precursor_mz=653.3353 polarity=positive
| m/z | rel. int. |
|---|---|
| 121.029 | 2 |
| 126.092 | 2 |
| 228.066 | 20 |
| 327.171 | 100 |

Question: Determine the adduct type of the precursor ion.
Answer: [2M+H]+
Question: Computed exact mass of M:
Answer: 326.1630
Question: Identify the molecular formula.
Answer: C19H22N2O3
Question: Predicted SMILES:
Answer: Cc1ccoc1C(=O)Nc1ccc(C(=O)N2CCCCCC2)cc1
Question: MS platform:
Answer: Bruker timsTOF Pro 2
Question: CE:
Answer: 20/40/60 eV combined
Question: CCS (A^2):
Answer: 262.5
